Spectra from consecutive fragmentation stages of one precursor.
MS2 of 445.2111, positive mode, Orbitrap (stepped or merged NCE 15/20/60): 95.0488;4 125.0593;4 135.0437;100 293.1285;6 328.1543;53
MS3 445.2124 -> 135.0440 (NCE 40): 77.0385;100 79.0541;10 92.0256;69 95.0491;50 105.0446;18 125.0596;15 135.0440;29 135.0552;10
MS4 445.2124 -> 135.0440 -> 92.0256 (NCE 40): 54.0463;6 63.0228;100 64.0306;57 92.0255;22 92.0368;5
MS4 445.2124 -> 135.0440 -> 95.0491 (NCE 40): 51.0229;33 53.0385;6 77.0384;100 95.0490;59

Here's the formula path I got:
C27H29N2O4+ -(C19H22N2O2)-> C8H7O2+ -(C2H3O)-> C6H4O+
C27H29N2O4+ -(C19H22N2O2)-> C8H7O2+ -(C2O)-> C6H7O+
ADDUCT	[M+H]+
FORMULA	C27H28N2O4
SMILES	CCOc1ccc(C(CNC(=O)c2ccc(OC)cc2)c2c[nH]c3ccccc23)cc1OC
